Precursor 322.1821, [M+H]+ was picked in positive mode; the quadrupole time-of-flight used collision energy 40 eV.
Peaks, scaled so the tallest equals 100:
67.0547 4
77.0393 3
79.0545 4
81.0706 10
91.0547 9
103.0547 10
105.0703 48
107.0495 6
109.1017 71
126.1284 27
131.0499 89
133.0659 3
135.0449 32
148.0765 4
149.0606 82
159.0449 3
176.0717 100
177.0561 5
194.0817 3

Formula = C18H24FNO3
Smiles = CC(NC(=O)CCc1ccc(C(=O)O)cc1)C1CCC(F)CC1
